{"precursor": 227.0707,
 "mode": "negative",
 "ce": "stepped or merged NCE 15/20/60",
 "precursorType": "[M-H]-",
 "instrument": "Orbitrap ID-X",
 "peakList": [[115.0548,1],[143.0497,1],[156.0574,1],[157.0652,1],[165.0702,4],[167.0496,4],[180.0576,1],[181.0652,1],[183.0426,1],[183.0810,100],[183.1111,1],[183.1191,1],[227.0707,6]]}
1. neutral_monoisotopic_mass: 228.0786
2. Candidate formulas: C6H16N2O5S (-0.1 ppm), C14H12O3 (-2.9 ppm), C7H9FN6O2 (+3.8 ppm), C6H14ClFN4O2 (-4.2 ppm); 9 CHNOPSFCl formulas within 5 ppm
3. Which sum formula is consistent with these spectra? C14H12O3
4. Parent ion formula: C14H11O3-
5. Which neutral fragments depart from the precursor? CO2 (carbon dioxide) to 183.0810
6. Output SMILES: O=C(O)C1COc2ccc3ccccc3c2C1
